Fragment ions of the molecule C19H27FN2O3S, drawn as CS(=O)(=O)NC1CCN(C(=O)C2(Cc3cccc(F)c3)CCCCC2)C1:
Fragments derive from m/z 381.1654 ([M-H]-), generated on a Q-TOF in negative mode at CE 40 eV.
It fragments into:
major (above 30% of base peak): 93.9976 [CH4NO2S-] 134.0284 [C4H8NO2S-] 381.1643 [C19H26FN2O3S-]. moderate (5-30%): 78.9836 78.9864 [CH3O2S-] 163.0561 [C10H8FO-] 271.1090.
